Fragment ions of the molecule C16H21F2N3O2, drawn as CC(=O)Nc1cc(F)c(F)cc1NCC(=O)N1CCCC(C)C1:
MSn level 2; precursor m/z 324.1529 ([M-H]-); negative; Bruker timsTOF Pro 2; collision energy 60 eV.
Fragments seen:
strong (above 30% of base peak): [153.0268 [C7H3F2N2-]]
medium (5-30%): [113.0152 133.0207 [C7H2FN2-]]
weak (below 5%): [138.0157 [C7H2F2N-] 142.0340 [C6H4F2N2-] 169.0223 [C7H3F2N2O-] 179.0431 [C9H5F2N2-] 181.0209]
Ion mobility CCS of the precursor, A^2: 171.0
